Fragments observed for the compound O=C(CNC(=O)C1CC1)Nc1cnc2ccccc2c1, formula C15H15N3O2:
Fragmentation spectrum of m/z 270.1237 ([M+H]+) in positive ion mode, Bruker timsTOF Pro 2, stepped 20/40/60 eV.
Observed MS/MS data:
  m/z=270.124 | rel=43 | annotation=C15H16N3O2+
  m/z=202.098 | rel=68 | annotation=C11H12N3O+
  m/z=157.077 | rel=64 | annotation=C10H9N2+
  m/z=145.077 | rel=100 | annotation=C9H9N2+
  m/z=130.066 | rel=12 | annotation=C9H8N+
  m/z=129.057 | rel=9 | annotation=C9H7N+
  m/z=128.050 | rel=9 | annotation=C9H6N+
  m/z=126.055 | rel=13 | annotation=C6H8NO2+
  m/z=118.065 | rel=10
  m/z=117.058 | rel=8
  m/z=98.060 | rel=17 | annotation=C5H8NO+
  m/z=69.034 | rel=19 | annotation=C4H5O+
CCS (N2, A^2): 164.7
